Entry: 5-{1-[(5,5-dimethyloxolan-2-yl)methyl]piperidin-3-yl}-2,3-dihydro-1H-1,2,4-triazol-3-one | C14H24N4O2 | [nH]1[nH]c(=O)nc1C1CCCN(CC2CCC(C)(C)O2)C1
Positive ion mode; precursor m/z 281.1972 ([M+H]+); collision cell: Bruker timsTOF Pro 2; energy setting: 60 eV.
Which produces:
peak_mz,Abund,Ion
67.0547,0.16,C5H7+
68.0497,0.18,C4H6N+
80.0493,0.27,C5H6N+
94.0656,0.33,C6H8N+
95.0613,0.31,
96.0810,0.34,C6H10N+
98.0349,0.46,C3H4N3O+
108.0808,0.19,C7H10N+
112.0509,1.00,C4H6N3O+
122.0959,0.16,C8H12N+
138.0666,0.87,C6H8N3O+
140.0822,0.23,C6H10N3O+
148.0513,0.15,C7H6N3O+
150.0654,0.16,C7H8N3O+
152.0808,0.18,C7H10N3O+
181.1099,0.16,C8H13N4O+
